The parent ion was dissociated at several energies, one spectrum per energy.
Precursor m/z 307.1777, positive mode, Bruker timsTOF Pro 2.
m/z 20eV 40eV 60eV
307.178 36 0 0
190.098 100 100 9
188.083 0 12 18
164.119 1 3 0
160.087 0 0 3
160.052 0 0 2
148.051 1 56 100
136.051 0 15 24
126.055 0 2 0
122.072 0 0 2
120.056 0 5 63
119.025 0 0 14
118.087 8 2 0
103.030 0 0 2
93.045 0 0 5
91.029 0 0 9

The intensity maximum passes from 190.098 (C10H12N3O+) at low energy to 148.051 (C7H6N3O+) at high energy.
1. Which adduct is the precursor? [M+H]+
2. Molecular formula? C15H22N4O3
3. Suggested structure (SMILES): C1CCN(c2ncccc2NC(=O)N2CC(O)CC2CO)C1
